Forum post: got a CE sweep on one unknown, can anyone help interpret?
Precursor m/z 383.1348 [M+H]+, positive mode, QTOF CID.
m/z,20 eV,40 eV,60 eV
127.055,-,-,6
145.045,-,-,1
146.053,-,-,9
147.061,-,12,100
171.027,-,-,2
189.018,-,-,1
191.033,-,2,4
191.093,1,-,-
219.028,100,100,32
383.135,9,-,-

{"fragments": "219.028 C12H8FOS+", "formula": "C20H19FN4OS", "smiles": "Cc1cc(C(=O)N2CCN(c3cnccn3)CC2)sc1-c1ccc(F)cc1", "name": "2-{4-[5-(4-fluorophenyl)-4-methylthiophene-2-carbonyl]piperazin-1-yl}pyrazine"}
